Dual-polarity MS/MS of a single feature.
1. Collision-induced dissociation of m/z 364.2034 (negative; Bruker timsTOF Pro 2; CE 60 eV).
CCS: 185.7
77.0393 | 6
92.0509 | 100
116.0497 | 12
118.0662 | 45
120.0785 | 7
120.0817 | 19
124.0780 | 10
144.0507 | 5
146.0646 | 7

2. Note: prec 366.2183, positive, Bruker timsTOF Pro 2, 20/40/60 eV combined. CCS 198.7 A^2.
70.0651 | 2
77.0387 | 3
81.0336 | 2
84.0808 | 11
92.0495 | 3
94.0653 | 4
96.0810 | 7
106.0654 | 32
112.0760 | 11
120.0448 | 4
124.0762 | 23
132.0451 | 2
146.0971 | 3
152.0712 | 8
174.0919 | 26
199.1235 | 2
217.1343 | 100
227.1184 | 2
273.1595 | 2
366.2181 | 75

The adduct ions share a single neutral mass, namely 365.2107 from 364.2034 as [M-H]-, 365.2110 from 366.2183 as [M+H]+.
What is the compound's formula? C22H27N3O2. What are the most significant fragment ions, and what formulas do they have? from the [M+H]+ precursor, 217.1343 C13H17N2O+, 174.0919 C11H12NO+, 124.0762 C7H10NO+, 112.0760 C6H10NO+, 106.0654 C7H8N+. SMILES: c1cccc(NC(=O)C2CCCN(CC(=O)N(CC)c3ccccc3)C2)c1. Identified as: 1-{[ethyl(phenyl)carbamoyl]methyl}-N-phenylpiperidine-3-carboxamide.
